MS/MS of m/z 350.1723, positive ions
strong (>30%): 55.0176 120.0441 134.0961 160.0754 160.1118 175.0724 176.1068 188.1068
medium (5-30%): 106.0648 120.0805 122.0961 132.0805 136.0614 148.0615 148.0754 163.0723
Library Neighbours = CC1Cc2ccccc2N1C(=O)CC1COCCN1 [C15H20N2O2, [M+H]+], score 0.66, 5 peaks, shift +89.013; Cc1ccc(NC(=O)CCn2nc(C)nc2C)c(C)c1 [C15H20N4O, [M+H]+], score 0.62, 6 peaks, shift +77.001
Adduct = [M+H]+
Neutral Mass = 349.1651
Formula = C18H19N7O
Fragments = 176.1068 C11H14NO+; 175.0724 C7H7N6+; 134.0961 C9H12N+
Smiles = C(C)N(C(=O)C1CN(c2cc(-n3cncn3)ncn2)C1)c1ccccc1
Instrument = Orbitrap ID-X
Collision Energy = 45% (normalized)
